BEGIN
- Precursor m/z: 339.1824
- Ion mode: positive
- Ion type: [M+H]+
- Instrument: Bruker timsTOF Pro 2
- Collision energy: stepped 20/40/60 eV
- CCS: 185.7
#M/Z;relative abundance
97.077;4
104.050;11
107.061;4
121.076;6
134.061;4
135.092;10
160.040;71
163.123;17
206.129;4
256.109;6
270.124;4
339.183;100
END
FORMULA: C19H22N4O2
SMILES: CCn1ccnc1C1CCCCN1C(=O)c1cc2nc(C)ccc2o1
NAME: 2-(1-ethyl-1H-imidazol-2-yl)-1-{5-methylfuro[3,2-b]pyridine-2-carbonyl}piperidine
